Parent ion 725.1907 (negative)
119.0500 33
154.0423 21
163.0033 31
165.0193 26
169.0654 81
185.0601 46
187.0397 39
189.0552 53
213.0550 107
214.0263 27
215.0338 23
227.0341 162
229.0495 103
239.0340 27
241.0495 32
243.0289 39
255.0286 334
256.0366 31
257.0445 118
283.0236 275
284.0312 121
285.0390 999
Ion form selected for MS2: [M-H]-
Write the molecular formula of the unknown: C32H38O19
Which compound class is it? Phenylpropanoids and polyketides > Flavonoids > Flavonoid glycosides
Structure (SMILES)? CC1OC(Oc2cc(O)c3c(=O)c(OC4OC(CO)C(OC5OC(CO)C(O)C(O)C5O)C4O)c(-c4ccc(O)cc4)oc3c2)C(O)C(O)C1O
Which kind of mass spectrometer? Orbitrap ID-X
Energy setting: NCE 60%
